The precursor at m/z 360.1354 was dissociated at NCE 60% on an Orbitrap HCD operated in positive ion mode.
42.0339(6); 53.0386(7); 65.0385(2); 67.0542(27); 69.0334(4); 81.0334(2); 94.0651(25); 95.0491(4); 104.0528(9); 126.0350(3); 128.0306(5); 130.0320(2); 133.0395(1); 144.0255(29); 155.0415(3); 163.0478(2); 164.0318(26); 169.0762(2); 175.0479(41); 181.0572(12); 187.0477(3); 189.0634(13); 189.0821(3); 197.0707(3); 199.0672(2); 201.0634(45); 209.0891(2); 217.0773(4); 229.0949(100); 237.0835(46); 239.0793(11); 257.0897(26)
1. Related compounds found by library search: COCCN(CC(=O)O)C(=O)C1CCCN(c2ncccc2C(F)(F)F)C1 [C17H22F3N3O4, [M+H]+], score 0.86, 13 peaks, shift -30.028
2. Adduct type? [M+H]+
3. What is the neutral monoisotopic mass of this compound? 359.1279
4. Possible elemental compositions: C16H20F3N3OS (+0.6 ppm), C10H20ClF2N7O3 (-0.8 ppm), C14H17N9OS (+1.2 ppm), C13H18F5N3O3 (+3.6 ppm); 45 CHNOPSFCl formulas within 5 ppm
5. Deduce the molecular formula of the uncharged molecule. C16H20F3N3OS
6. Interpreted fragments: 237.0835 C12H11F2N2O+, 229.0949 C11H12F3N2+, 201.0634 C9H8F3N2+
7. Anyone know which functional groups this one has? amide; thioether; pyridine; piperidine; trifluoromethyl
8. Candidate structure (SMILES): O=C(C1CCCN(c2ncccc2C(F)(F)F)C1)N1CCSCC1
